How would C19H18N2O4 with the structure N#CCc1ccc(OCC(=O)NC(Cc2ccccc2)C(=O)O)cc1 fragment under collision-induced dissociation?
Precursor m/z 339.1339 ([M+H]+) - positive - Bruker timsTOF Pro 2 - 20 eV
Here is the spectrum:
small (0-5%): 236.108 [C16H14NO+]
medium (5-30%): 120.081 [C8H10N+] / 132.081 [C9H10N+] / 146.061 [C9H8NO+] / 265.134 [C17H17N2O+]
large (30-100%): 293.129 [C18H17N2O2+]
Ion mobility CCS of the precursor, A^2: 179.4
